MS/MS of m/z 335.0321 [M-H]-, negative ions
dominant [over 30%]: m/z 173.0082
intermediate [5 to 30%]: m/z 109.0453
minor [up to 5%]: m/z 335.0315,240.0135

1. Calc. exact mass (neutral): 336.0392
2. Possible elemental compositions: C12H11F3N2O4S (+0.6 ppm), C8H10F2N8OS2 (+2.0 ppm), C8H13ClF3N4O3P (+8.3 ppm); 124 CHNOPSFCl formulas within 10 ppm
3. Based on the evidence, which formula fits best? C12H11F3N2O4S
4. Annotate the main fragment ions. 173.0082 C7H6FO2S-, 109.0453 C7H6F-
5. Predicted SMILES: Cc1cc(S(=O)(=O)Nc2c(OC(F)F)noc2C)ccc1F
6. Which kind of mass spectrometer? Bruker timsTOF Pro 2
7. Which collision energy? 20/40/60 eV combined
8. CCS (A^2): 171.3
